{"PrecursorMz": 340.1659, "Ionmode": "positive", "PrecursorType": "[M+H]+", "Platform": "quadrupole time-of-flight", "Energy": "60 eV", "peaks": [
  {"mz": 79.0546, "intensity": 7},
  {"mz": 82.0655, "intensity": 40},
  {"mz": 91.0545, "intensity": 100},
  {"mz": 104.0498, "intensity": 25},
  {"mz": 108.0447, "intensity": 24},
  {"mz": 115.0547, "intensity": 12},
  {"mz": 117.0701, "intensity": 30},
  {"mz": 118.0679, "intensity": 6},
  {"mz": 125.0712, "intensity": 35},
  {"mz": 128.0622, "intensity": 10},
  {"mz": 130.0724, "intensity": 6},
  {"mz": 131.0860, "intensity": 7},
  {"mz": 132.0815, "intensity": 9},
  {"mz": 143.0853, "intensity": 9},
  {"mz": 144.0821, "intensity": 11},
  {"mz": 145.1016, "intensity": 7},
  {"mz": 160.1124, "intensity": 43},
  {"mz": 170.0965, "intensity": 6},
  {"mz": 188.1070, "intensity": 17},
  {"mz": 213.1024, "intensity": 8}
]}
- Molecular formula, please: C19H21N3O3
- 2D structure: COc1ccnc(NC(=O)C(c2ccccc2)N2CCCCC2=O)c1
- Give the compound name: N-(4-methoxypyridin-2-yl)-2-(2-oxopiperidin-1-yl)-2-phenylacetamide
